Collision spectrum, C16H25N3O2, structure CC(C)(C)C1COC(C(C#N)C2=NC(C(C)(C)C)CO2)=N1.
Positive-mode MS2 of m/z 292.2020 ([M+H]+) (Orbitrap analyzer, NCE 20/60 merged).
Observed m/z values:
mass,rel_int,annotation
292.202,100,C16H26N3O2+
83.085,20,C6H11+
57.070,19,C4H9+
193.097,19,C10H13N2O2+
55.054,14,C4H7+
100.112,11,C6H14N+
